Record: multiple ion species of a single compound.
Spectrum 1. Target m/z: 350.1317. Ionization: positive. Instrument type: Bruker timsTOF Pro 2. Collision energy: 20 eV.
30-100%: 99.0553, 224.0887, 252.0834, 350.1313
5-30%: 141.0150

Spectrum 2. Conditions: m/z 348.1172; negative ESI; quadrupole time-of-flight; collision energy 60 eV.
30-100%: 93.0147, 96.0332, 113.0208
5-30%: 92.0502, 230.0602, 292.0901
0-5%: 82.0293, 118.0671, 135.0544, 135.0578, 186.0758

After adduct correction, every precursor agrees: 349.1244 from 350.1317 as [M+H]+; 349.1245 from 348.1172 as [M-H]-.
- Proposed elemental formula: C17H17F2N3O3
- What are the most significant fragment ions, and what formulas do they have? from the [M+H]+ precursor, 252.0834 C13H12F2NO2+, 224.0887 C12H12F2NO+, 141.0150 C7H3F2O+, 99.0553 C4H7N2O+
- Inferred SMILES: c1(NC(=O)C2CCN(C(=O)c3c(F)cccc3F)CC2)cc(C)on1
